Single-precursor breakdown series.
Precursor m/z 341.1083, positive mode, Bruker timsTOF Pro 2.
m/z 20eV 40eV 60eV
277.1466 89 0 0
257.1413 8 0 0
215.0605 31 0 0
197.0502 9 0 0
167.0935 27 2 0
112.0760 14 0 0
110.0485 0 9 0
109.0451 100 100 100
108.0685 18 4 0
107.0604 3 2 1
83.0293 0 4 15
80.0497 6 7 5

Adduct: [M+H]+
Fragments: 109.0451 C7H6F+; 108.0685 C6H8N2+
Formula: C14H17FN4O3S
Smiles: COC1CN(S(=O)(=O)Cc2ccc(F)cc2)CC1c1c[nH]nn1
